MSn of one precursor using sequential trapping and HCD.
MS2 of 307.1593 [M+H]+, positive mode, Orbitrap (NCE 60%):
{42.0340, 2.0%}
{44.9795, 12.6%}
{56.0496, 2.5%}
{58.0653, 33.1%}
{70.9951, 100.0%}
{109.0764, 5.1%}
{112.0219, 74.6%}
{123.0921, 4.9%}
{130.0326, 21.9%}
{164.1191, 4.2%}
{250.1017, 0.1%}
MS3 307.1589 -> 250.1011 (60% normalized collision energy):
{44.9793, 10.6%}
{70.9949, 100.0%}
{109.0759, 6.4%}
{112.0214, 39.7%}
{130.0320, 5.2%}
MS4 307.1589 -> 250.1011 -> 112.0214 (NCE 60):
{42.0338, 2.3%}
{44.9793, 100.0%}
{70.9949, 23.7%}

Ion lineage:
C15H23N4OS+ -(C3H7N)-> C12H16N3OS+ -(C7H10N2O)-> C5H6NS+
{"formula": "C15H22N4OS", "smiles": "Cc1nc(Cn2nc(C)c(C3COCCN3C)c2C)cs1"}
